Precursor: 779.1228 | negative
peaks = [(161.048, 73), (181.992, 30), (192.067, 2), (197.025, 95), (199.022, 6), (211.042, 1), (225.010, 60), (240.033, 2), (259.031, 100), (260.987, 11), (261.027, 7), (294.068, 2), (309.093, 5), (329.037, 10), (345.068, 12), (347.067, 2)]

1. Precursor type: [2M-H]-
2. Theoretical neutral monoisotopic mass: 390.0652
3. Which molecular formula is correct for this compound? C15H19ClN2O6S
4. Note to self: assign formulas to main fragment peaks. 329.037 C13H14ClN2O4S-; 259.031 C10H12ClN2O2S-; 181.992 C7H4NO3S-
5. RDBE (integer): 7
6. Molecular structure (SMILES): COC(C)(C(=O)O)C(=O)Nc1ccc(Cl)c(S(=O)(=O)N2CCCC2)c1
7. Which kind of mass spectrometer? Bruker timsTOF Pro 2
8. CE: 60 eV
9. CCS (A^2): 256.5
